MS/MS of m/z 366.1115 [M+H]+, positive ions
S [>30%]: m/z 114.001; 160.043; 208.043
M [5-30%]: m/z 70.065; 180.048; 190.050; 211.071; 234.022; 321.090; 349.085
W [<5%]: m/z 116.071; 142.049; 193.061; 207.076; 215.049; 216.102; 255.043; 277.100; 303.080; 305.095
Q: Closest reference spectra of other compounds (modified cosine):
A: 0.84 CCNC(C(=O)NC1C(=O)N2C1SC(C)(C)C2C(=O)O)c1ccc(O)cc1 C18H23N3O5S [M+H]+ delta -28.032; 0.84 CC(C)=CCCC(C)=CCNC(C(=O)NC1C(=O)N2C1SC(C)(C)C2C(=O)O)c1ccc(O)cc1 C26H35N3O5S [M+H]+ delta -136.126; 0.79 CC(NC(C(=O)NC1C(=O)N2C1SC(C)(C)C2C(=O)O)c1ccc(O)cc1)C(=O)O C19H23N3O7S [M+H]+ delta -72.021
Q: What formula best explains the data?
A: C16H19N3O5S
Q: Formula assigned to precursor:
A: C16H20N3O5S+
Q: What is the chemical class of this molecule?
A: Beta lactams
Q: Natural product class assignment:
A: Amino acids and Peptides; β-lactams; Penicillins
Q: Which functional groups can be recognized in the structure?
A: carboxylic acid, amide, lactam, phenol, primary amine, thioether, benzene ring
Q: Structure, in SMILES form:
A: CC1(C)SC2C(NC(=O)C(N)c3ccc(O)cc3)C(=O)N2C1C(=O)O
Q: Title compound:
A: amoxicillin
Q: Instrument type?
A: Orbitrap ID-X
Q: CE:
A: NCE 15
